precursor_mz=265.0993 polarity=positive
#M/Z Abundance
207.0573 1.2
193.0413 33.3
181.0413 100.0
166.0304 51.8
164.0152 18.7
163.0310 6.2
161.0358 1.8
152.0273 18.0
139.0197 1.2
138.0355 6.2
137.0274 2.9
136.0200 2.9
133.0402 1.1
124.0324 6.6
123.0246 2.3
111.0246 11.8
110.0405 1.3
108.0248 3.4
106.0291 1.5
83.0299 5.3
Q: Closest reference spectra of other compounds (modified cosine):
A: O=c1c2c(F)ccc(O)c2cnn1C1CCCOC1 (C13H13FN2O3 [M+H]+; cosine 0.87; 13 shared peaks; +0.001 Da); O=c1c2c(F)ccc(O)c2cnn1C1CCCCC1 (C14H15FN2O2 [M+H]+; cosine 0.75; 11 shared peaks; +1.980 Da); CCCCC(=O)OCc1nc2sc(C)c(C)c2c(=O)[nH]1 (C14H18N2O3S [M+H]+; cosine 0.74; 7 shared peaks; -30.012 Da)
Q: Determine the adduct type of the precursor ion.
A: [M+H]+
Q: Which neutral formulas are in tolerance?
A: C13H13FN2O3 (+3.8 ppm), C7H15F3N2O5 (-4.9 ppm), C9H17F4O2P (+6.8 ppm); 25 CHNOPSFCl formulas within 10 ppm
Q: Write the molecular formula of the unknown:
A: C13H13FN2O3
Q: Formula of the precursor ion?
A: C13H14FN2O3+
Q: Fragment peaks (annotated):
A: 193.0413 C9H6FN2O2+, 181.0413 C8H6FN2O2+, 164.0152 C8H3FNO2+, 163.0310 C8H4FN2O+
Q: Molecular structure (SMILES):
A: O=c1c2c(F)ccc(O)c2cnn1C1CCOCC1
Q: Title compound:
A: 8-fluoro-5-hydroxy-2-(oxan-4-yl)-1,2-dihydrophthalazin-1-one
Q: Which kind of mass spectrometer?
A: Bruker timsTOF Pro 2
Q: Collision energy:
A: 40 eV
